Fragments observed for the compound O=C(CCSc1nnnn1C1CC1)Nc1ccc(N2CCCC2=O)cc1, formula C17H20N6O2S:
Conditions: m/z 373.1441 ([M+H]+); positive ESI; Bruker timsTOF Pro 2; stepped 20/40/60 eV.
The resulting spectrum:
# ≤ 5 %
121.0770,160.0760,176.0948,209.0755,263.0859,373.1450
# 5–30 %
175.0873,177.1029,189.1027,197.0498,213.1030
# > 30 %
231.1134
Collision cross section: 178.5
